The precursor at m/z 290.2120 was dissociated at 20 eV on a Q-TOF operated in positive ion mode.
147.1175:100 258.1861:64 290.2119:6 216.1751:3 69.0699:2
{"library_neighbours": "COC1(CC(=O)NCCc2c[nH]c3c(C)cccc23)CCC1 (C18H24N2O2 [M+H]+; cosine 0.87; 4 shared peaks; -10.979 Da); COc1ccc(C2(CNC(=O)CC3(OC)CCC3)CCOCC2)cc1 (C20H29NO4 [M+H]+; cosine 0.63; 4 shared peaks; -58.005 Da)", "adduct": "[M+H]+", "neutral_mass": "289.2042", "candidate_formulas": "C11H27N7S (-0.5 ppm), C18H27NO2 (+1.9 ppm), C15H31NO2S (-9.8 ppm); 6 CHNOPSFCl formulas within 10 ppm", "formula": "C18H27NO2", "fragments": "258.1861 C17H24NO+, 216.1751 C15H22N+, 147.1175 C11H15+", "rdbe": "6", "smiles": "c1cc(CNC(=O)CC2(OC)CCC2)ccc1C(C)(C)C", "name": "N-[(4-tert-butylphenyl)methyl]-2-(1-methoxycyclobutyl)acetamide"}
